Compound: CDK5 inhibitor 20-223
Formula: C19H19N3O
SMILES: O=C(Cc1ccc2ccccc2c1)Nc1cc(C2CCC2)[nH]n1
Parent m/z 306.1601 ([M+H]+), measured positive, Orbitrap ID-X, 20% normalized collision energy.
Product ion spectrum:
{138.1022, 17} [C7H12N3+] {141.0695, 45} [C11H9+] {278.1291, 3} [C17H16N3O+] {288.1500, 19} [C19H18N3+] {306.1604, 100} [C19H20N3O+]
